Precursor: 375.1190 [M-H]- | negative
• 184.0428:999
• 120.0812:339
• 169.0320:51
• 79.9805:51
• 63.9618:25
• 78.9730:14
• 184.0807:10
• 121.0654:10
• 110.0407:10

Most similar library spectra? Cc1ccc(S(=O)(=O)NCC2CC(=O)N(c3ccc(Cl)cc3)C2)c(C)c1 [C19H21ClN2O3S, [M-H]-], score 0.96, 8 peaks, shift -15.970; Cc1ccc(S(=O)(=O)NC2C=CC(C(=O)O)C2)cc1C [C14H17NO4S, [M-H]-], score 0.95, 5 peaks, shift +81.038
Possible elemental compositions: C9H17ClF4N10 (+0.1 ppm), C13H27Cl2FN4OS (-1.0 ppm), C19H21FN2O3S (+1.6 ppm), C15H20F3N4O2P (-3.5 ppm), C13H23F3N2O5S (-4.5 ppm); 63 CHNOPSFCl formulas within 5 ppm
Empirical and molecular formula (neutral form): C19H21FN2O3S
What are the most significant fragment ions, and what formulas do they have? 169.0320 C8H9O2S-; 120.0812 C8H10N-; 79.9805 H2NO2S-
Please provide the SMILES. Cc1ccc(S(=O)(=O)NCC2CC(=O)N(c3ccc(F)cc3)C2)cc1C
Which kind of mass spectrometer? Orbitrap ID-X
CE: 60% (normalized)
